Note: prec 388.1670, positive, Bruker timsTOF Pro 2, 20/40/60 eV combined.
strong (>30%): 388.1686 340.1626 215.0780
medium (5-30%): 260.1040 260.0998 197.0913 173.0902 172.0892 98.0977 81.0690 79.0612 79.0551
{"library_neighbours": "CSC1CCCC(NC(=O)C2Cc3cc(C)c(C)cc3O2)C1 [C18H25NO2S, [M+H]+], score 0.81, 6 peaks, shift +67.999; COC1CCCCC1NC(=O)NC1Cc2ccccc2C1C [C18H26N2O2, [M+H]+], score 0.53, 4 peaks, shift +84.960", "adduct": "[M+H]+", "neutral_mass": "387.1592", "formula": "C18H24F3N3OS", "neutral_losses": "CH4S (methanethiol) to 340.1626", "smiles": "CSC1CCCC(NC(=O)C2CCc3nc(C)nc(C(F)(F)F)c3C2)C1"}
